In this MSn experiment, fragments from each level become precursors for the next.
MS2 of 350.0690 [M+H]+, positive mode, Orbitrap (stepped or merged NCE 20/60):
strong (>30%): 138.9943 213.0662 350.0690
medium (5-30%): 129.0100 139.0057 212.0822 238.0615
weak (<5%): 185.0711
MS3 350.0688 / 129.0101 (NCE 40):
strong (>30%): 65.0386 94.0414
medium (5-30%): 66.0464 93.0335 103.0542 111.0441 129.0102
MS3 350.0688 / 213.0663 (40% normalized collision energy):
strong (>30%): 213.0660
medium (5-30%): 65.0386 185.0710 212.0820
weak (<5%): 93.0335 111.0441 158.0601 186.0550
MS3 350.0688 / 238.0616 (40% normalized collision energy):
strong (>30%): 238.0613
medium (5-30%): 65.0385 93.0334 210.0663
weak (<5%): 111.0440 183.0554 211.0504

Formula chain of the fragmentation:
C19H13ClN3O2+, minus C6H5Cl gives C13H8N3O2+
Which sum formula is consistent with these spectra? C19H12ClN3O2
Proposed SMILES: c1ccc2nc(-c3cncc(NC(=O)c4cccc(Cl)c4)c3)oc2c1
